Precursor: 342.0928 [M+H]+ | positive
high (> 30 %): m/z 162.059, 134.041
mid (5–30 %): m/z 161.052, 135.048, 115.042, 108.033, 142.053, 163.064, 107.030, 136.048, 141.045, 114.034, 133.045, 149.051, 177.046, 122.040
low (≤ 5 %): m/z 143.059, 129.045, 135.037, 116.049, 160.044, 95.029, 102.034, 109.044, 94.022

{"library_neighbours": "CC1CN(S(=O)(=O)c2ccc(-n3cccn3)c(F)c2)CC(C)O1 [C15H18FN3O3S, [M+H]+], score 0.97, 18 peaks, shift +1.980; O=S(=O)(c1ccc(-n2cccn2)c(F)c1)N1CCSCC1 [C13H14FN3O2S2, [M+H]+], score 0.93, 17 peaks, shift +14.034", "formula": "C14H16FN3O4S", "fragments": "161.052 C9H6FN2+; 141.045 C9H5N2+", "smiles": "COC(=O)C(C)(C)NS(=O)(=O)c1ccc(-n2cccn2)c(F)c1", "instrument": "Bruker timsTOF Pro 2", "collision_energy": "60 eV", "ccs": "180.8"}
